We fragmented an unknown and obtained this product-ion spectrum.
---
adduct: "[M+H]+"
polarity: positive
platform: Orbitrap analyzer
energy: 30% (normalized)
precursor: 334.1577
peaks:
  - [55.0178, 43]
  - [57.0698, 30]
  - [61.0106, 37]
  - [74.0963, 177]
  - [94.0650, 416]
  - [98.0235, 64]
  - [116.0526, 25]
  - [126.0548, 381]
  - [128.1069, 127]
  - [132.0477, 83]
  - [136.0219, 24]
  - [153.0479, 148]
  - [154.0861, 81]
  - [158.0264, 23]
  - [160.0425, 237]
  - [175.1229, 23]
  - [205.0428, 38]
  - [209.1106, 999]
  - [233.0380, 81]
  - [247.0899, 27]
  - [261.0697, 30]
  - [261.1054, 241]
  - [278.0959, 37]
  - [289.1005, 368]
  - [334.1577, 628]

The [M+H]+ assignment implies a neutral mass of 334.1577 - 1.0073 = 333.1504 Da.
At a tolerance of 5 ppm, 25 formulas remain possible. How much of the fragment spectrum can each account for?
C15H25FNO4P -0.3 ppm, 85%
C16H25ClFNO3 -0.8 ppm, 87%
C17H23N3O2S -2.0 ppm, 99%
C8H25FN7O2PS -2.4 ppm, 70%
C10H20FN9OS +2.6 ppm, 64%
Evidence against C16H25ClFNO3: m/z 160.0425 is matched only by C6H10NO2S+ from C17H23N3O2S.
The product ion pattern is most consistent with C17H23N3O2S (mass error -2.0 ppm, RDBE 8).
How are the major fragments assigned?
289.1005 C15H17N2O2S+, loss of dimethylamine or ethylamine (C2H7N)
261.1054 C14H17N2OS+, loss of C3H7NO
209.1106 C11H17N2S+, loss of C6H7NO2
126.0548 C6H8NO2+, loss of C11H16N2S
94.0650 C6H8N+, loss of C11H16N2O2S
Formula C17H23N3O2S - structure CCCCN1C(=O)C(CC(=O)NCC)SC1=Nc1ccccc1.
